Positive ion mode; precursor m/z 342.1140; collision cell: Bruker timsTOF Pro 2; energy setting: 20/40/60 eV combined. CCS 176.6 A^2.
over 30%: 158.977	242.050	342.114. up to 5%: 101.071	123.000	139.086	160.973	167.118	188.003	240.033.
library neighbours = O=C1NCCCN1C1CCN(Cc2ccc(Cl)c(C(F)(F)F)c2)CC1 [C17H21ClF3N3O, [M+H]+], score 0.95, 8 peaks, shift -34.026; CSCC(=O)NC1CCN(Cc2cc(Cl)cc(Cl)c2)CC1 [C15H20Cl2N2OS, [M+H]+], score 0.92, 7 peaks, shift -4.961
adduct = [M+H]+
formula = C16H21Cl2N3O
groups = tertiary amine; urea; benzene ring; piperidine; aryl chloride
smiles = O=C1NCCCN1C1CCN(Cc2cc(Cl)cc(Cl)c2)CC1
